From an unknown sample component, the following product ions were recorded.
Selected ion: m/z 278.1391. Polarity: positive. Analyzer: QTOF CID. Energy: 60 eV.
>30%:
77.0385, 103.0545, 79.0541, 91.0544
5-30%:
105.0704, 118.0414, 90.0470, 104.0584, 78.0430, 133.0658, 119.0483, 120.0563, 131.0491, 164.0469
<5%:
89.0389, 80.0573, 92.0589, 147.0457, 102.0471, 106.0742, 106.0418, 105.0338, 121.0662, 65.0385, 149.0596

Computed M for [M+H]+: 278.1391 - 1.0073 = 277.1318
15 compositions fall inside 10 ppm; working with C15H19NO4 (+1.5 ppm; RDBE 7).
Here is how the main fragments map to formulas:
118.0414 C8H6O+, loss of C7H14NO3
105.0704 C8H9+, loss of C7H11NO4
103.0545 C8H7+, loss of C7H13NO4
91.0544 C7H7+, loss of C8H13NO4; benzyl/tropylium
90.0470 C7H6+, loss of C8H14NO4
79.0541 C6H7+, loss of C9H13NO4
77.0385 C6H5+, loss of C9H15NO4; phenyl
Substructure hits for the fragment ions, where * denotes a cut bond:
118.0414 *Cc1ccc(*)cc1OC
On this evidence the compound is 4-[2-(cyclobutylformamido)ethyl]-3-methoxybenzoic acid (C15H19NO4), SMILES COc1cc(C(=O)O)ccc1CCNC(=O)C1CCC1.
